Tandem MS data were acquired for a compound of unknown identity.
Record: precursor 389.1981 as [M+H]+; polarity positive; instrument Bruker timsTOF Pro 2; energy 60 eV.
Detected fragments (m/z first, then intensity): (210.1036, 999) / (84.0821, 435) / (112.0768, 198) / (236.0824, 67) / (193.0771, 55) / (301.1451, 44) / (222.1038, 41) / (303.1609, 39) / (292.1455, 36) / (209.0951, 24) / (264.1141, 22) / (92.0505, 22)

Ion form [M+H]+; neutral M computed as 389.1981 - 1.0073 = 388.1908.
The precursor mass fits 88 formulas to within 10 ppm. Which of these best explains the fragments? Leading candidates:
C21H29N2O3P -1.9 ppm, 100%
C23H24N4O2 +2.3 ppm, 100%
C22H29ClN2O2 -2.4 ppm, 100%
C13H22F2N10O2 +3.3 ppm, 100%
Parsimony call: C23H24N4O2 (+2.3 ppm, RDBE 14) beats C21H29N2O3P, which covers the fragments equally but needs more heteroatom kinds.
Can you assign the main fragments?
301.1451 C19H17N4+, loss of C4H8O2
236.0824 C14H10N3O+, loss of C9H15NO
222.1038 C14H12N3+, loss of C9H13NO2
210.1036 C13H12N3+, loss of C10H13NO2
193.0771 C13H9N2+, loss of C10H16N2O2
112.0768 C6H10NO+, loss of C17H15N3O
84.0821 C5H10N+, loss of C18H15N3O2; tetrahydropyridinium (piperidine type)
Our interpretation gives N-[3-(1H-1,3-benzodiazol-2-yl)phenyl]-1-cyclopropanecarbonylpiperidine-3-carboxamide (C23H24N4O2): O=C(Nc1cccc(-c2nc3ccccc3[nH]2)c1)C1CCCN(C(=O)C2CC2)C1
